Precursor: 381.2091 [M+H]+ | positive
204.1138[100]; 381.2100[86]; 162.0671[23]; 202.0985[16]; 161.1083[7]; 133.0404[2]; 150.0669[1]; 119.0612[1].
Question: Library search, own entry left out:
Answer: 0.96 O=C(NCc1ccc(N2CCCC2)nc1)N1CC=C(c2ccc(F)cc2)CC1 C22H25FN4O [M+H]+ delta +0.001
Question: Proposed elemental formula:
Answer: C22H25FN4O
Question: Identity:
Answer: 4-(2-fluorophenyl)-N-{[6-(pyrrolidin-1-yl)pyridin-3-yl]methyl}-1,2,3,6-tetrahydropyridine-1-carboxamide
Question: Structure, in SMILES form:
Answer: O=C(NCc1ccc(N2CCCC2)nc1)N1CC=C(c2ccccc2F)CC1
Question: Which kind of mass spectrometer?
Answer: Bruker timsTOF Pro 2
Question: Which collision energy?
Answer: 20/40/60 eV combined
Question: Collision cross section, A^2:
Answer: 194.2
